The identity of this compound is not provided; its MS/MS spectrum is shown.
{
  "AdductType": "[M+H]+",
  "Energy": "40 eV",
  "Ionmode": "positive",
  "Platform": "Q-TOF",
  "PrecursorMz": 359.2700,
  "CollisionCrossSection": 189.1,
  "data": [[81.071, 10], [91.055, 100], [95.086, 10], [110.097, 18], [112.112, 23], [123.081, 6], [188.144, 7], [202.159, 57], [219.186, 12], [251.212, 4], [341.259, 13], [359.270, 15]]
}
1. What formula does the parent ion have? C22H35N2O2+
2. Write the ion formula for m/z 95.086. C7H11+
3. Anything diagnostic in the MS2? 91.055 = benzyl/tropylium
4. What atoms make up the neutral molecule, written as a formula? C22H34N2O2
5. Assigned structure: C1C(CNC(=O)CC2CCCCC2O)CCCCN1Cc1ccccc1
